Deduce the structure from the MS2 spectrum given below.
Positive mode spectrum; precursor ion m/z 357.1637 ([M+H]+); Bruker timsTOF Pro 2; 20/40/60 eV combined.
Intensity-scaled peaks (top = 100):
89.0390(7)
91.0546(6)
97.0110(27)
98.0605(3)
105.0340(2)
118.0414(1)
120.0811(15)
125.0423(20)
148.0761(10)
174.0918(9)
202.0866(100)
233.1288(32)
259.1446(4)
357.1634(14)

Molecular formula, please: C20H24N2O2S. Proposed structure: C1CCC(=O)N1Cc1ccc(C(=O)N(C)C(C)Cc2ccsc2)cc1.
